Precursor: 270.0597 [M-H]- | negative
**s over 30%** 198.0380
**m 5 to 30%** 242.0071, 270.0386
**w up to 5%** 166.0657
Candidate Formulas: C15H13NO2S (+1.0 ppm), C7H17N3O4S2 (+3.4 ppm), C10H14ClN5S (+4.2 ppm); 12 CHNOPSFCl formulas within 5 ppm
Formula: C15H13NO2S
Precursor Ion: C15H12NO2S-
Instrument: Orbitrap ID-X
Collision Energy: NCE 30
